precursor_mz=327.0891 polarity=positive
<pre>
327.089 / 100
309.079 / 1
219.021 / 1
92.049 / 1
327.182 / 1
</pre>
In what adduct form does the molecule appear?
[M+H]+
Determine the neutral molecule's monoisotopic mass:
326.0822
Deduce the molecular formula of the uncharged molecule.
C18H15ClN2O2
Parent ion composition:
C18H16ClN2O2+
Calc. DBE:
12
Annotated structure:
Cc1ccc(-c2ccc(C(=O)NCc3cccnc3)o2)cc1Cl
Which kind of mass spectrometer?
Orbitrap ID-X
Energy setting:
20% (normalized)
